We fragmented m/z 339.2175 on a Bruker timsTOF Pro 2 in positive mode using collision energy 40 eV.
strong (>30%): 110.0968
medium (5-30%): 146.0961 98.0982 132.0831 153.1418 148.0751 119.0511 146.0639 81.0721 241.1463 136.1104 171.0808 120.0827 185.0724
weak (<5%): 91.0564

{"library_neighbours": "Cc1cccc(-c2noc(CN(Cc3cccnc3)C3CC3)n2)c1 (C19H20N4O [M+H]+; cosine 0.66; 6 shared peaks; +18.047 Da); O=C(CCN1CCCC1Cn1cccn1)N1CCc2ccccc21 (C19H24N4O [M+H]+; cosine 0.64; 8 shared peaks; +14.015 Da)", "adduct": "[M+H]+", "formula": "C20H26N4O", "fragments": "146.0961 C10H12N+; 110.0968 C7H12N+; 98.0982 C6H12N+", "smiles": "CN1CCCC12CCN(C(=O)c1ccc(Cn3ccnc3)cc1)CC2"}
